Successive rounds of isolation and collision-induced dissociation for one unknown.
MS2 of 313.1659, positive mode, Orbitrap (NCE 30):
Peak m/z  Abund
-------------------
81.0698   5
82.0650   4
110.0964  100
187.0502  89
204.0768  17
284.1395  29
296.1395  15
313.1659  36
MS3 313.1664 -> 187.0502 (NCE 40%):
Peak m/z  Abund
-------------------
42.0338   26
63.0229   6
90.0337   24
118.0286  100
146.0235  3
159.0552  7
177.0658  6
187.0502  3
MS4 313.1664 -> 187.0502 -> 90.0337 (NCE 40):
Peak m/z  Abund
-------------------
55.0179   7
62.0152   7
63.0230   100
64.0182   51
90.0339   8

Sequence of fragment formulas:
C17H21N4O2+ -(C7H14N2)-> C10H7N2O2+ -(C4H3NO2)-> C6H4N+
Which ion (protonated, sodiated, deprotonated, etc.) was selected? [M+H]+. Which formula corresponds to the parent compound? C17H20N4O2. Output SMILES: Cc1nc2cc(C(=O)NC3CCNC34CCC4)ccc2c(=O)[nH]1.
